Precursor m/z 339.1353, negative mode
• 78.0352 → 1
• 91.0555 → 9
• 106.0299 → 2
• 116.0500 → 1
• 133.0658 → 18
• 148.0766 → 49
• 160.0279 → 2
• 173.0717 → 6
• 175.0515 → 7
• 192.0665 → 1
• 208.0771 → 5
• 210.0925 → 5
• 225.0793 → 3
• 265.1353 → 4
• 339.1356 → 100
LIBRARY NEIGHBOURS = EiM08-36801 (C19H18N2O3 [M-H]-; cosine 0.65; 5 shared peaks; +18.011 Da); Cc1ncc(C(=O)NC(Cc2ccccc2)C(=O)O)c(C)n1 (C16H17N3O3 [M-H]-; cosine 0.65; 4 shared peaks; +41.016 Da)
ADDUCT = [M-H]-
CANDIDATE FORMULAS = C19H26ClFS (-0.6 ppm), C19H20N2O4 (+0.8 ppm), C16H21FN2O5 (-2.6 ppm), C10H19F3N8S (+6.0 ppm), C22H22ClF (+9.3 ppm); 64 CHNOPSFCl formulas within 10 ppm
FORMULA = C19H20N2O4
FRAGMENTS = 175.0515 C9H7N2O2-, 173.0717 C10H9N2O-, 148.0766 C9H10NO-, 133.0658 C9H9O-, 91.0555 C7H7-
GROUPS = carboxylic acid, amide, benzene ring, pyridine
SMILES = Cc1cc(C(=O)O)cc(C(=O)N(C)C2CCOC2c2cccnc2)c1
INSTRUMENT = Bruker timsTOF Pro 2
COLLISION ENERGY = stepped 20/40/60 eV
CCS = 182.6
